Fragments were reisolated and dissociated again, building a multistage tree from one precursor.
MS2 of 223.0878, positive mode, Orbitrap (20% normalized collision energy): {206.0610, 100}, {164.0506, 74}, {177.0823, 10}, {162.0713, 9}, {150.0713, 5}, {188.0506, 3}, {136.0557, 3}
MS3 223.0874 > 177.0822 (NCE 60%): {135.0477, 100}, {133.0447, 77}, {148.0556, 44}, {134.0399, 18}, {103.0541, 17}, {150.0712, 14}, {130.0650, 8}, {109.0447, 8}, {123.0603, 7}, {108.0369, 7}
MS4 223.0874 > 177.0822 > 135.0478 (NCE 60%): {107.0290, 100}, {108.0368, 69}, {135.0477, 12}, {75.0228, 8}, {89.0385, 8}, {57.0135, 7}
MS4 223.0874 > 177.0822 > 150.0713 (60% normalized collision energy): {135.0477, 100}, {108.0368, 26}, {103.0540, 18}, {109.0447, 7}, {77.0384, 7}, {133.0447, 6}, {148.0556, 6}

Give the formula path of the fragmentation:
C11H12FN2O2+ -(CH2O2)-> C10H10FN2+ -(C2H4N)-> C8H6FN+
C11H12FN2O2+ -(CH2O2)-> C10H10FN2+ -(CHN)-> C9H9FN+
adduct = [M+H]+
formula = C11H11FN2O2
smiles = NC(Cc1c[nH]c2cc(F)ccc12)C(=O)O
name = 6-Fluoro-DL-tryptophan
